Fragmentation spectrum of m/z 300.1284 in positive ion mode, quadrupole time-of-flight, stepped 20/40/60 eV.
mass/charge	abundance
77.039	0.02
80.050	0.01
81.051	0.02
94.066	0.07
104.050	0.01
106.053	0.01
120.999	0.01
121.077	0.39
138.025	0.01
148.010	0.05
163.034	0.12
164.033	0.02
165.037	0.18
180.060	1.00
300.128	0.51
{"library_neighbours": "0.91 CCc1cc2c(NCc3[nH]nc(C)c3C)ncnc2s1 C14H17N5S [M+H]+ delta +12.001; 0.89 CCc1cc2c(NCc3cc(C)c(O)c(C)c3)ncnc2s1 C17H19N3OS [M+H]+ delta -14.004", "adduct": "[M+H]+", "neutral_mass": "299.1205", "candidate_formulas": "C16H23Cl2N (+1.2 ppm), C15H17N5S (+2.2 ppm), C11H25NO4S2 (-4.6 ppm), C7H16ClF2N9 (+8.7 ppm); 29 CHNOPSFCl formulas within 10 ppm", "formula": "C15H17N5S", "fragments": "180.060 C8H10N3S+, 165.037 C7H7N3S+, 121.077 C7H9N2+", "smiles": "CCc1cc2c(NC3CCCc4cn[nH]c43)ncnc2s1"}
